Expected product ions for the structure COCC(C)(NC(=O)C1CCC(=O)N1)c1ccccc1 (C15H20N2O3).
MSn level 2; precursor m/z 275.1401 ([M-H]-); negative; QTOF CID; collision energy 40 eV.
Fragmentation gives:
Abundant: [130.067; 133.065]
Less abundant: [77.040; 82.031; 108.033; 109.042; 119.050; 229.099]
Collision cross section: 167.7
